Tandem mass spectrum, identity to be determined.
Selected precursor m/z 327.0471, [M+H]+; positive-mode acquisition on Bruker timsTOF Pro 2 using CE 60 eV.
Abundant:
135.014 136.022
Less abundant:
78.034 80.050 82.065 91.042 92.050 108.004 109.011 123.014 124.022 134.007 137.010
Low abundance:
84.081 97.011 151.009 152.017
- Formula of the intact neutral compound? C13H14N2O4S2
- Name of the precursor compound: rac-(2R,5R)-5-methyl-1-{thieno[3,2-b]pyridine-6-sulfonyl}pyrrolidine-2-carboxylic acid
- Putative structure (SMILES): CC1CCC(C(=O)O)N1S(=O)(=O)c1cnc2ccsc2c1
